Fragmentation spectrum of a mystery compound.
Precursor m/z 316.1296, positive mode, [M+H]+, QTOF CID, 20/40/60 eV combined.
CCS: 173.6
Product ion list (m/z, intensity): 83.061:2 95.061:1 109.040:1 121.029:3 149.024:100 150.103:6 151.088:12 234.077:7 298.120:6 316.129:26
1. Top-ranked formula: C16H17N3O4
2. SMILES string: Cn1nccc1C1OCCC1NC(=O)c1cccc2c1OCO2
3. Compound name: N-[(2S,3S)-2-(1-methyl-1H-pyrazol-5-yl)oxolan-3-yl]-1,3-dioxaindane-4-carboxamide
